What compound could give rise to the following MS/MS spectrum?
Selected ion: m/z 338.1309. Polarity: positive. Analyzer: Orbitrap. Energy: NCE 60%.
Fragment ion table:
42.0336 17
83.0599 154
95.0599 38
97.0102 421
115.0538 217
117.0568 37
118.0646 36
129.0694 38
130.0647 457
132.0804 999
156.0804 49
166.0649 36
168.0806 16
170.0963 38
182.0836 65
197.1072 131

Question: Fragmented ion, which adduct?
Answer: [M+H]+
Question: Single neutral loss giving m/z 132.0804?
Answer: C10H10N2OS
Question: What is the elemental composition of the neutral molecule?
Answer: C19H19N3OS
Question: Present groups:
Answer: amide; benzene ring; thiophene; pyrazole
Question: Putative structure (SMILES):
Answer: Cn1cc(C2CN(C(=O)Cc3cccs3)Cc3ccccc32)cn1
